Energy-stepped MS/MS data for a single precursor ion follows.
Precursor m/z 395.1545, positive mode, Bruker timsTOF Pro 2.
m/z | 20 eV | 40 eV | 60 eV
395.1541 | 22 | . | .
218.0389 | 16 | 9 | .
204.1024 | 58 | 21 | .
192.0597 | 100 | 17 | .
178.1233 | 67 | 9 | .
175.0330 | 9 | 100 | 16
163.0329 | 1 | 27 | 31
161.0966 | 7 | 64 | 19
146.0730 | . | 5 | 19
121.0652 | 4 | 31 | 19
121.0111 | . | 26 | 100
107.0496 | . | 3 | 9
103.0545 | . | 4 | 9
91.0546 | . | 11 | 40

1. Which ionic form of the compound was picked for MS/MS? [M+H]+
2. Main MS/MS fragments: 218.0389 C10H8N3OS+; 204.1024 C12H14NO2+; 192.0597 C9H10N3S+; 178.1233 C11H16NO+; 175.0330 C9H7N2S+; 163.0329 C8H7N2S+; 161.0966 C11H13O+; 121.0652 C8H9O+
3. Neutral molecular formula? C21H22N4O2S
4. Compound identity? 2-(2-methoxyphenyl)-N-[(5-phenyl-1,3,4-thiadiazol-2-yl)methyl]pyrrolidine-1-carboxamide
5. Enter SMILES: COc1ccccc1C1CCCN1C(=O)NCc1nnc(-c2ccccc2)s1
